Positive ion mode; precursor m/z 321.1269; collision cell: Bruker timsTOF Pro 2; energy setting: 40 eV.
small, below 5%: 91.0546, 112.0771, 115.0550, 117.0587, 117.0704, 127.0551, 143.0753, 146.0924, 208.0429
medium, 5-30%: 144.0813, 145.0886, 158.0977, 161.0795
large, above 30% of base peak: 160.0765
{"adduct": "[M+H]+", "formula": "C16H20N2O3S", "smiles": "C1COCC2(CC2)N1S(=O)(=O)c1c(C)n(C)c2ccccc12"}
